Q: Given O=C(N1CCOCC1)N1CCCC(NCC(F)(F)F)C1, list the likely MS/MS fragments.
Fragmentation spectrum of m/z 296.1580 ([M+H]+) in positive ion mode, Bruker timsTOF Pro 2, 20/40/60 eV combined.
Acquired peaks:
mzs = { 70.0295, 70.0659, 82.0657, 84.0813, 88.0763, 92.0314, 110.0217, 110.0606, 112.0373, 114.0554, 138.0530, 164.0687, 166.0481, 166.0843, 181.0951, 197.1289, 209.0901, 296.1587 };
intensities = { 13, 7, 19, 3, 14, 5, 6, 9, 12, 37, 12, 5, 5, 9, 54, 39, 100, 66 };
assignment = ["C3H4NO+", "C4H8N+", "C5H8N+", "C5H10N+", "C4H10NO+", "C3H4F2N+", "C3H3F3N+", "C6H8NO+", "C3H5F3N+", "C5H8NO2+", "C5H7F3N+", "C7H9F3N+", "C6H7F3NO+", "C7H11F3N+", "C7H12F3N2+", "C10H17N2O2+", "C8H12F3N2O+", "C12H21F3N3O2+"]
CCS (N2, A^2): 163.1
